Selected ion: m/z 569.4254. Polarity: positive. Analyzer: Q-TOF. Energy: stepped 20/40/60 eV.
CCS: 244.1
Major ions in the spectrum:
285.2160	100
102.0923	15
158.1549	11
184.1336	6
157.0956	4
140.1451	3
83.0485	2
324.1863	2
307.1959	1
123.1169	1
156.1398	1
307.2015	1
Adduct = [2M+H]+
Formula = C15H28N2O3
Fragments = 285.2160 C15H29N2O3+; 184.1336 C10H18NO2+; 158.1549 C9H20NO+; 157.0956 C7H13N2O2+; 102.0923 C5H12NO+
Smiles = CC(C)(C)C1OCCC1CNC(=O)NCC1CCOC1
